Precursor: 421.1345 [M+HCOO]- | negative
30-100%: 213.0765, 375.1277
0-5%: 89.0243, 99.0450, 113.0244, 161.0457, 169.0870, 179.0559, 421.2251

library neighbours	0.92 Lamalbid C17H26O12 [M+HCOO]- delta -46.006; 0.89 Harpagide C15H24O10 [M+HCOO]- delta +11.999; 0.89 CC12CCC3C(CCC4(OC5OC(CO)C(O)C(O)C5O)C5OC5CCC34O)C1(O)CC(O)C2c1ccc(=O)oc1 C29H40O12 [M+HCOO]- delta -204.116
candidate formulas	C11H29N4O4PS2 (-1.3 ppm), C16H24O10 (-1.7 ppm), C18H18F6N2 (-3.0 ppm); 58 CHNOPSFCl formulas within 5 ppm
formula	C16H24O10
fragments	375.1277 C16H23O10-, 213.0765 C10H13O5-, 169.0870 C9H13O3-
class	Lipids and lipid-like molecules > Prenol lipids > Terpene glycosides
np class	Terpenoids > Monoterpenoids
name	Loganic acid
smiles	CC1C(O)CC2C(C(=O)O)=COC(OC3OC(CO)C(O)C(O)C3O)C21
instrument	Orbitrap ID-X
collision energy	NCE 20%
